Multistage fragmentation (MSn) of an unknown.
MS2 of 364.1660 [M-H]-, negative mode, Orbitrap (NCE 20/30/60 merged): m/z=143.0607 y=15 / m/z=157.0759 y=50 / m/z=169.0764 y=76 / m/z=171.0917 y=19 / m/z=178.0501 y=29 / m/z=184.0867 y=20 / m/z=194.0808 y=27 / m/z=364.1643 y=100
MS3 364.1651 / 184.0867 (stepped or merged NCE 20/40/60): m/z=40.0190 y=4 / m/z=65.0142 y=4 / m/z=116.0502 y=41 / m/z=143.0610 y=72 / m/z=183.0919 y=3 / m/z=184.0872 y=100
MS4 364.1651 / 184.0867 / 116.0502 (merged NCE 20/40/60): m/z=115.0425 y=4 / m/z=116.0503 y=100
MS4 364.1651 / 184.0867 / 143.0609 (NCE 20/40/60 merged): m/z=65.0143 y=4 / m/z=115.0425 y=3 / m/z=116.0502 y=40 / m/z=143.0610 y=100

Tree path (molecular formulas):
C21H22N3O3-, minus C10H12O3 gives C11H10N3-, minus C3H4N2 gives C8H6N-
C21H22N3O3-, minus C10H12O3 gives C11H10N3-, minus C2H3N gives C9H7N2-
- So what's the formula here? C21H23N3O3
- What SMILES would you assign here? C(C)(NCc1ccc(OC)c(C(=O)OC)c1)c1ncc(-c2ccccc2)[nH]1
